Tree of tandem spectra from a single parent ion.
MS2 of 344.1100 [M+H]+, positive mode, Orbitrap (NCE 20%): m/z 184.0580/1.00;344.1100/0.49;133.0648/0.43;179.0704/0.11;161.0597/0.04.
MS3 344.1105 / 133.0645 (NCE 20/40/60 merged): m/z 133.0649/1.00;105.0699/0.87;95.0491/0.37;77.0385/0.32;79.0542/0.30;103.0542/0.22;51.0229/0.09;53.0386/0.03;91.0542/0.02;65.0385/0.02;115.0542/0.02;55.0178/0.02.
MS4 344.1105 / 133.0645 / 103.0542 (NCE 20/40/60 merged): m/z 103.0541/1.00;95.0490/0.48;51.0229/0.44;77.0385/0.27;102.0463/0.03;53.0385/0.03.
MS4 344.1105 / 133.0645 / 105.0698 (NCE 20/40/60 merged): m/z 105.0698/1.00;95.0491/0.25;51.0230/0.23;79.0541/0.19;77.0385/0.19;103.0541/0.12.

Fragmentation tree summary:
C16H17F3NO4+, minus C7H8F3NO3 gives C9H9O+, minus CH2O gives C8H7+
C16H17F3NO4+, minus C7H8F3NO3 gives C9H9O+, minus CO gives C8H9+
FORMULA: C16H16F3NO4
SMILES: O=C(C1COc2ccccc2C1)N1CCC(C(=O)O)(C(F)(F)F)C1
